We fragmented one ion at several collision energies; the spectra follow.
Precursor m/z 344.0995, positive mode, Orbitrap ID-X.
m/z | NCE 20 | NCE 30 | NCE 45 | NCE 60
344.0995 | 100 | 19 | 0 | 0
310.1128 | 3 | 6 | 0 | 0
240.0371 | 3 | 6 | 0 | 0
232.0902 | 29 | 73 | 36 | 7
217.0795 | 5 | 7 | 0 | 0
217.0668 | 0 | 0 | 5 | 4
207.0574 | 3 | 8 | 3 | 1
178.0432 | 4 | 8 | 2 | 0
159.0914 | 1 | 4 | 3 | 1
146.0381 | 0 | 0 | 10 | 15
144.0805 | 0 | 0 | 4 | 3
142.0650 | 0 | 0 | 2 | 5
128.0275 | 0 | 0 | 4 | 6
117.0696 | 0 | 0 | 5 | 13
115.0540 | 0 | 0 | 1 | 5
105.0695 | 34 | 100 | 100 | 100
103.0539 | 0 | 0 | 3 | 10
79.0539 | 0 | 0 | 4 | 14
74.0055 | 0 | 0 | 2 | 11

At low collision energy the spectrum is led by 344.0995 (C16H18N5S2+); at high energy, 105.0695 (C8H9+) takes over.
ADDUCT	[M+H]+
FRAGMENTS	232.0902 C12H14N3S+; 105.0695 C8H9+; 103.0539 C8H7+; 79.0539 C6H7+
FORMULA	C16H17N5S2
SMILES	CSc1nnc(CSc2ncccn2)n1CCc1ccccc1
